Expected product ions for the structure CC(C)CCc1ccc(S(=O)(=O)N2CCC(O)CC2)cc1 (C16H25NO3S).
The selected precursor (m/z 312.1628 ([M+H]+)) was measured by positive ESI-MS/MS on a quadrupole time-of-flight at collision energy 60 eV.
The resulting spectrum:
91.054 [100]
82.065 [7]
65.039 [6]
105.070 [6]
77.039 [3]
79.054 [3]
103.055 [2]
68.050 [2]
